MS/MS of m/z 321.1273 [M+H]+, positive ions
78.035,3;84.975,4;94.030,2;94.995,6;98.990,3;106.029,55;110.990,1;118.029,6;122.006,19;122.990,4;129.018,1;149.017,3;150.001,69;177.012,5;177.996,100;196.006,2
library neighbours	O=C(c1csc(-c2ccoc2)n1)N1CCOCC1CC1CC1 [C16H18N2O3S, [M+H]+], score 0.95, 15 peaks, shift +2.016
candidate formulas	C16H20N2O3S (+1.7 ppm), C13H18F6O2 (-3.4 ppm), C10H22F2N2O5S (-5.4 ppm), C10H23Cl2FN4O2 (+5.7 ppm), C9H23ClFN4O3P (+6.2 ppm); 55 CHNOPSFCl formulas within 10 ppm
formula	C16H20N2O3S
rdbe	8
smiles	CC(C)N(C(=O)c1csc(-c2ccoc2)n1)C1CCOCC1
instrument	Bruker timsTOF Pro 2
collision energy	60 eV
ccs	174.1
